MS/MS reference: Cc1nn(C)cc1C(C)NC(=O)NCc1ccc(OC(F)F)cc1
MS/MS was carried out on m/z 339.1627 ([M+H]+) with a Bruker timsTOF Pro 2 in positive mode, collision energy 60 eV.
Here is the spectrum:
70.0293 4 C3H4NO+
80.0501 5
81.0571 3
82.0657 11
95.0609 5 C5H7N2+
97.0766 34 C5H9N2+
107.0495 12 C7H7O+
107.0608 4 C6H7N2+
108.0687 5 C6H8N2+
123.0921 100 C7H11N2+
166.0981 6
